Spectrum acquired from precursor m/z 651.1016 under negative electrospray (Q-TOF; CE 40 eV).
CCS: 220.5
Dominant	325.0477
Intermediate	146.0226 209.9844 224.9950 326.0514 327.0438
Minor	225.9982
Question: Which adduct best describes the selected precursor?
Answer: [2M-H]-
Question: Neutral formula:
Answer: C11H13F3N2O4S
Question: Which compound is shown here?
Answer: (2R)-3-methyl-2-[2-(trifluoromethyl)pyridine-3-sulfonamido]butanoic acid
Question: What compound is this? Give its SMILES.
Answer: CC(C)C(NS(=O)(=O)c1cccnc1C(F)(F)F)C(=O)O
